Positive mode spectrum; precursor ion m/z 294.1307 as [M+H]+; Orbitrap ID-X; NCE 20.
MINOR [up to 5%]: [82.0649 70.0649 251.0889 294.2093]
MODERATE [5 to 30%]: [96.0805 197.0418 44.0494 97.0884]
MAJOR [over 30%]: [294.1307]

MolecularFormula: C19H19NS. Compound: pimethixene. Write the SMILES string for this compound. CN1CCC(=C2c3ccccc3Sc3ccccc32)CC1.
